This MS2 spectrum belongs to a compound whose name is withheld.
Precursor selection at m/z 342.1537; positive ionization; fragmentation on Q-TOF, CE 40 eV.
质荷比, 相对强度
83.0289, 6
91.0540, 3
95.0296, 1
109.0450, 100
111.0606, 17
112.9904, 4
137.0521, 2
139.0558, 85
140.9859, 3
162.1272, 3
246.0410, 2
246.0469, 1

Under [M+H]+, neutral M equals 342.1537 - 1.0073 = 341.1464 Da.
Taking C17H24FNO3S from the 44 candidates at 10 ppm (+1.0 ppm error, RDBE 6).
Product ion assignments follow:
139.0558 C8H8FO+, loss of C9H17NO2S
111.0606 C7H8F+, loss of C10H17NO3S
109.0450 C7H6F+, loss of C10H19NO3S; fluorobenzyl
91.0540 C7H7+, loss of C10H18FNO3S; benzyl/tropylium
83.0289 C5H4F+, loss of C12H21NO3S
Interpreted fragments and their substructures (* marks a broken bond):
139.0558 *Cc1cc(F)ccc1OC
111.0606 *Cc1cc(F)ccc1*
109.0450 *Cc1cc(F)ccc1*
The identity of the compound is COc1ccc(F)cc1CS(=O)CC(=O)NC1CCC(C)CC1, formula C17H24FNO3S.
